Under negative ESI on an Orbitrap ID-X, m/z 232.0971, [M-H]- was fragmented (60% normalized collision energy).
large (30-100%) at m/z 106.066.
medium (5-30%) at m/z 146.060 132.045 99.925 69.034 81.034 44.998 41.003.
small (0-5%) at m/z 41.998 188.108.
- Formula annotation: C13H15NO3
- Identify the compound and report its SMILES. Cc1ccccc1N1CC(C(=O)O)CCC1=O
- Common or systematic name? 1-(2-methylphenyl)-6-oxopiperidine-3-carboxylic acid
